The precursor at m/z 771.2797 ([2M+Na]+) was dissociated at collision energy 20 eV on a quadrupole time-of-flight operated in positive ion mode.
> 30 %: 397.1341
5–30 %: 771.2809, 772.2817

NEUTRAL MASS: 374.1442
FORMULA: C20H20F2N2O3
